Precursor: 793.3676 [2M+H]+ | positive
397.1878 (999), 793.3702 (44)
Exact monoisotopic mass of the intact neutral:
396.1798
Neutral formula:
C21H24N4O4
Elemental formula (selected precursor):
C42H49N8O8+
Rings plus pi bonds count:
12
Instrument:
Bruker timsTOF Pro 2
CE:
20 eV
Collision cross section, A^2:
279.5
